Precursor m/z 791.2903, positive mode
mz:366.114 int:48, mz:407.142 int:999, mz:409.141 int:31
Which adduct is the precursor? [2M+Na]+. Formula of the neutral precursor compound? C21H24N2O3S. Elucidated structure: Cc1noc(C)c1NC(=O)c1oc2ccccc2c1CSC1CCCCC1. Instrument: Bruker timsTOF Pro 2. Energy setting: stepped 20/40/60 eV. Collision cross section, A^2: 273.0.
